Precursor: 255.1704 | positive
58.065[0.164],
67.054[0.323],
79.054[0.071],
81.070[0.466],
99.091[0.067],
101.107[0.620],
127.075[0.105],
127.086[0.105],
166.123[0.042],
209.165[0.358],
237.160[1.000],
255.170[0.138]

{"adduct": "[M+H]+", "neutral_mass": "254.1630", "formula": "C13H22N2O3", "precursor_ion": "C13H23N2O3+", "neutral_losses": "H2O (water) to 237.160; CH2O2 (formic acid (or H2O + CO)) to 209.165", "rdbe": "4", "groups": "carboxylic acid; amide; tertiary amine; piperazine", "smiles": "CN1CCN(C(=O)CC2(C(=O)O)CCCC2)CC1", "instrument": "Orbitrap ID-X", "collision_energy": "merged NCE 20/30/60"}
